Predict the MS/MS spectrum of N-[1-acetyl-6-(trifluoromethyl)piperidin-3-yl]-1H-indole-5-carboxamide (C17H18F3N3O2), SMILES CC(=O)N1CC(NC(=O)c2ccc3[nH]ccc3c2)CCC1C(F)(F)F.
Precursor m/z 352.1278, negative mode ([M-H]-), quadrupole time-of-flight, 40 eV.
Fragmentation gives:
strong (>30%): 116.051 [C8H6N-] 141.046 [C9H5N2-] 352.130 [C17H17F3N3O2-]
medium (5-30%): 159.057 [C9H7N2O-] 240.115 310.119 [C15H15F3N3O-]
weak (<5%): 149.072 [C8H9N2O-] 270.106 332.123 [C17H16F2N3O2-]
